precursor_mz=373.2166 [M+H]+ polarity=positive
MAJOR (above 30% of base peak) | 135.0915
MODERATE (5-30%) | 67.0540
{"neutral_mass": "372.2096", "formula": "C19H28N6S", "smiles": "CSc1nc(C)c(C)c(N2CCN(Cc3c4c(nn3C)CCC4)CC2)n1", "instrument": "Orbitrap ID-X", "collision_energy": "60% (normalized)"}
